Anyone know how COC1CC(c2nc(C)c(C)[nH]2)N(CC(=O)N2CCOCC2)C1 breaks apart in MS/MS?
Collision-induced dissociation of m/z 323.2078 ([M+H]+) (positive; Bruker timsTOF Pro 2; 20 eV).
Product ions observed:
strong (>30%): 227.140 [C11H19N2O3+] 323.209 [C16H27N4O3+]
medium (5-30%): 97.077 [C5H9N2+] 147.093 [C9H11N2+] 195.114 [C10H15N2O2+] 208.145 [C11H18N3O+] 236.140 [C12H18N3O2+] 291.183 [C15H23N4O2+]
Collision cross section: 179.5
